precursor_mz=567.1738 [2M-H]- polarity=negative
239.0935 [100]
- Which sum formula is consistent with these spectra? C14H12N4O3
- What's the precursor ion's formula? C28H23N8O6-
- Peak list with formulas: 239.0935 C13H11N4O-
- Predicted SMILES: c1ccc2oc(C(=Cc3cnnn3C)CC(=O)O)nc2c1
- Instrument: Bruker timsTOF Pro 2
- Energy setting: 20 eV
- CCS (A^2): 230.1
